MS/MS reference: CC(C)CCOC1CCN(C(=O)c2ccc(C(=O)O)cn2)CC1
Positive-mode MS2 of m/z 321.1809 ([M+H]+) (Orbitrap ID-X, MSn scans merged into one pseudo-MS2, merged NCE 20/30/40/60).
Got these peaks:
MZ = [51.0229, 66.0337, 78.0337, 95.0127, 96.0443, 112.0392, 140.0341, 168.0290, 179.0450, 233.0921]
i = [0.18, 0.03, 0.17, 0.02, 0.02, 0.07, 1.00, 0.28, 0.18, 0.08]
annotation = ["C4H3+", "C4H4N+", "C5H4N+", "", "C5H6NO+", "", "", "", "C8H7N2O3+", "C12H13N2O3+"]
